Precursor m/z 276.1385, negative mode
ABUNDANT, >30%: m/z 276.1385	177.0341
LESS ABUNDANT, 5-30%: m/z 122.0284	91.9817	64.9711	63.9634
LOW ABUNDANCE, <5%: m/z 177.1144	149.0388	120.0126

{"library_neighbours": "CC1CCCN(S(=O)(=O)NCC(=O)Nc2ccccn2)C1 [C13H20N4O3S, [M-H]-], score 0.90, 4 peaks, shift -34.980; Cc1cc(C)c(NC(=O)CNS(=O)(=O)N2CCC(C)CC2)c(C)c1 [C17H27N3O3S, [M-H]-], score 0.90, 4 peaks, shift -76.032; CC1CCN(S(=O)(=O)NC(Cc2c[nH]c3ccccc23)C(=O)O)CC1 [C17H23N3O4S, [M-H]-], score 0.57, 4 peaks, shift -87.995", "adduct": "[M-H]-", "candidate_formulas": "C11H23N3O3S (-0.9 ppm), C11H21ClFN5 (-4.2 ppm), C11H20FN3O4 (+7.2 ppm); 13 CHNOPSFCl formulas within 10 ppm", "formula": "C11H23N3O3S", "fragments": "177.0341 C5H9N2O3S-, 122.0284 C3H8NO2S-, 91.9817 CH2NO2S-, 64.9711 HO2S-, 63.9634 O2S-", "smiles": "CCCNC(=O)CNS(=O)(=O)N1CCCCC1C", "instrument": "Bruker timsTOF Pro 2", "collision_energy": "stepped 20/40/60 eV", "ccs": "167.9"}
